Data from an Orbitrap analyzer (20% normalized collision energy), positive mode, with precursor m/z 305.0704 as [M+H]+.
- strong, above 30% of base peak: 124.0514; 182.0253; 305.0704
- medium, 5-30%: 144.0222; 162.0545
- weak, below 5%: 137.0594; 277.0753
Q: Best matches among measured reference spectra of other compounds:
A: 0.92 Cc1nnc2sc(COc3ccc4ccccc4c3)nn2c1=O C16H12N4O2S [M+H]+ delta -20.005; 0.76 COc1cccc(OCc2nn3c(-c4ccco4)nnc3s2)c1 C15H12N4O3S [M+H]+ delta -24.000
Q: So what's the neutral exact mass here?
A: 304.0630
Q: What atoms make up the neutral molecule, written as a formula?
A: C13H12N4O3S
Q: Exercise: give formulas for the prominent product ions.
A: 277.0753 C12H13N4O2S+; 182.0253 C6H6N4OS+; 137.0594 C8H9O2+
Q: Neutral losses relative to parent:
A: CO (carbon monoxide) to 277.0753
Q: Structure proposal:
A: c1(COc2ccc(OC)cc2)nn2c(=O)c(C)nnc2s1
Q: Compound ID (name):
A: 7-[(4-methoxyphenoxy)methyl]-3-methyl-4H-[1,3,4]thiadiazolo[2,3-c][1,2,4]triazin-4-one
